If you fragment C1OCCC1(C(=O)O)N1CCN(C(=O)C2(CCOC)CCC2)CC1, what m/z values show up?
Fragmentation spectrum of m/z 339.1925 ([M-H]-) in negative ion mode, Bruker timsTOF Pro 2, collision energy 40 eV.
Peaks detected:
s [over 30%] at m/z 82.0667	233.1654.
m [5 to 30%] at m/z 124.0765	193.1339	265.1929	277.1918.
w [up to 5%] at m/z 235.1806	245.1651.
CCS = 184.7
